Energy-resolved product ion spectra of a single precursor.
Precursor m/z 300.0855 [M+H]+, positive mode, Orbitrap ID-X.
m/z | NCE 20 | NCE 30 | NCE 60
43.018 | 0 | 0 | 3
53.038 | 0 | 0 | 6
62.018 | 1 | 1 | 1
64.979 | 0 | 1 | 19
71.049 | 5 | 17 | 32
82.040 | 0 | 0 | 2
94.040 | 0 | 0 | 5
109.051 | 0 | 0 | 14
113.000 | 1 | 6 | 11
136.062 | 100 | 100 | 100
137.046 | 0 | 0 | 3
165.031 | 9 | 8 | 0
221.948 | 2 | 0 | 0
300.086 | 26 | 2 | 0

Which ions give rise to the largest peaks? 136.062 C5H6N5+, 113.000 CH6O4P+, 71.049 C4H7O+, 64.979 H2O2P+
Neutral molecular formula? C10H14N5O4P
Which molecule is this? Besifovir
Annotated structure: Nc1ncc2ncn(CC3(OCP(=O)(O)O)CC3)c2n1
